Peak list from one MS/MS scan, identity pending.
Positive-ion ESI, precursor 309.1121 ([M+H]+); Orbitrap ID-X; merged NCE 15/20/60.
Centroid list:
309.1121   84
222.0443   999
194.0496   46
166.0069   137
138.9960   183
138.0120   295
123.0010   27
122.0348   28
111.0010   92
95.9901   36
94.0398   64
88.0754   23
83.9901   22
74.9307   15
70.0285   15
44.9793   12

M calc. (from [M+H]+): 309.1121 - 1.0073 = 308.1048 Da
Filtering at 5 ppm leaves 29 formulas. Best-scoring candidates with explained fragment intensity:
C10H18FN4O4P -0.5 ppm, 96%
C11H18ClFN4O3 -1.0 ppm, 94%
C12H16N6O2S -2.3 ppm, 99%
C7H19F2N4O5P -4.2 ppm, 90%
Since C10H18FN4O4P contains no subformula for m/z 95.9901, and C12H16N6O2S yields C4H2NS+, the latter is preferred.
Final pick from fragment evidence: C12H16N6O2S, at -2.3 ppm, RDBE 8.
Diagnostic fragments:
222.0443 C8H8N5OS+, loss of morpholine (C4H9NO)
194.0496 C7H8N5S+, loss of C5H9NO2
95.9901 C4H2NS+, loss of C8H15N5O2
Correct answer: CCn1nnc2c(SCC(=O)N3CCOCC3)ncnc21 with formula C12H16N6O2S
